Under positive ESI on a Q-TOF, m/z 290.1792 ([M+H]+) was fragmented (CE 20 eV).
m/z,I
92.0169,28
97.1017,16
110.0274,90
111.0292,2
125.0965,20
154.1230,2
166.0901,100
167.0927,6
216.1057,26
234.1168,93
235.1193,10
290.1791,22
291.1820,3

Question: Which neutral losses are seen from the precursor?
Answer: C4H8 (butene) to 234.1168
Question: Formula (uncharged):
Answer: C14H27NO3S
Question: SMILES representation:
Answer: CC(C)(C)S(=O)(=O)CCNC(=O)CC1CCCCC1
